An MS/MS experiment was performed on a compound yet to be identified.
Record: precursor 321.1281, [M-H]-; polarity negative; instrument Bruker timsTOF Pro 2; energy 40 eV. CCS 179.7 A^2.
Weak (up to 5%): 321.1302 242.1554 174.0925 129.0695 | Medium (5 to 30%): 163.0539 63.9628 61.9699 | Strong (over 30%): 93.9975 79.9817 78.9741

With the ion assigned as [M-H]-, the free molecule has mass 321.1281 + 1.0073 = 322.1354.
Even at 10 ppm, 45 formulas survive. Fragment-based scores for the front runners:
C16H22N2O3S +0.8 ppm, 100%
C13H23FN2O4S -2.7 ppm, 98%
C10H23N6O2PS +4.0 ppm, 100%
C9H19FN8O2S +5.6 ppm, 100%
Rather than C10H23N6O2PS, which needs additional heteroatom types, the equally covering C16H22N2O3S is selected (+0.8 ppm, RDBE 7).
Consistent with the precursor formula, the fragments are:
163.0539 C5H11N2O2S-, loss of C11H10O
93.9975 CH4NO2S-, loss of C15H17NO
79.9817 H2NO2S-, loss of C16H19NO
78.9741 HNO2S-, loss of C16H20NO
63.9628 O2S-, loss of C16H21N2O
61.9699 NOS-, loss of C16H21NO2
Substructures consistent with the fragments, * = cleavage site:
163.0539 *N1CCCC1CS(N)(=O)=O
93.9975 *CS(N)(=O)=O
79.9817 *S(N)(=O)=O
78.9741 *S(N)(=O)=O
Solution: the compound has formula C16H22N2O3S and SMILES Cc1ccccc1C1CC1C(=O)N1CCCC1CS(N)(=O)=O.
